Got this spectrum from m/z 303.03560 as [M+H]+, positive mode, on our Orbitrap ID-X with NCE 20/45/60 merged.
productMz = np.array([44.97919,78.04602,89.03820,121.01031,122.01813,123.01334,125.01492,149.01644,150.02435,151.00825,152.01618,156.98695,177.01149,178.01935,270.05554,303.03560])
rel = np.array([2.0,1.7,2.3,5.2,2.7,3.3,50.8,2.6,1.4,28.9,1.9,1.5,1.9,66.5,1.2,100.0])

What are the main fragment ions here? 178.01935 C8H6N2OS+, 125.01492 C7H6Cl+, 121.01031 C7H5S+. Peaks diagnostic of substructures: 125.01492 = chlorobenzyl. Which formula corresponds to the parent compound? C15H11ClN2OS. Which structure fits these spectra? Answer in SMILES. Clc1cccc(CSc2ccc(-c3ccco3)nn2)c1.
